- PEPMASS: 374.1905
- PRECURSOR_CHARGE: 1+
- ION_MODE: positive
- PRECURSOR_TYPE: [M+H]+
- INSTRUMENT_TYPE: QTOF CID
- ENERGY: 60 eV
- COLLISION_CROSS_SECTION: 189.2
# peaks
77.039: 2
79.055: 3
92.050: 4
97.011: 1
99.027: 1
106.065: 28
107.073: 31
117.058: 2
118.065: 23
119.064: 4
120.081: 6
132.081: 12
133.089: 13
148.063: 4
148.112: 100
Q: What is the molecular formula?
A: C20H27N3O2S
Q: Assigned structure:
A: Cc1cccnc1C(NC(=O)N1CC(C)OC(c2ccsc2)C1)C(C)C
